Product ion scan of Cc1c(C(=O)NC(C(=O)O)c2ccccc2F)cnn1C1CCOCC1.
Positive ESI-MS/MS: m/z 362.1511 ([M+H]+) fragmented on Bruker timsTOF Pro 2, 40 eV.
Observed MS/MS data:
tall, over 30%:
109.040
medium, 5 to 30%:
121.040 124.056 [C7H7FN+] 153.035 [C8H6FO2+] 193.098 232.087 278.094 [C13H13FN3O3+]
short, up to 5%:
83.060 [C4H7N2+] 85.065 [C5H9O+] 125.040 [C7H6FO+] 182.060 290.093 [C14H13FN3O3+]
Collision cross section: 190.8
